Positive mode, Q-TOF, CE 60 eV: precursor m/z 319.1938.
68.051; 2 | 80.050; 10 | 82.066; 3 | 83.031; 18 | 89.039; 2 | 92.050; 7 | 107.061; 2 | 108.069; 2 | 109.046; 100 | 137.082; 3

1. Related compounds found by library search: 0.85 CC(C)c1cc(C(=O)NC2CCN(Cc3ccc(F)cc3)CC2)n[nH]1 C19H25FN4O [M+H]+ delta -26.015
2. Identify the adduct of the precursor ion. [M+H]+
3. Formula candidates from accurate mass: C16H28ClFN2O (-2.8 ppm), C17H23FN4O (+2.9 ppm), C17H26N4S (-4.1 ppm), C17H31FS2 (+4.4 ppm), C12H26N6O2S (+8.6 ppm); 18 CHNOPSFCl formulas within 10 ppm
4. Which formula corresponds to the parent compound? C17H23FN4O
5. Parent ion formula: C17H24FN4O+
6. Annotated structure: c1c(F)cccc1CCC(C)N1CC(OC)C(c2c[nH]nn2)C1
7. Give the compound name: 4-[(3S,4S)-1-[4-(3-fluorophenyl)butan-2-yl]-4-methoxypyrrolidin-3-yl]-1H-1,2,3-triazole
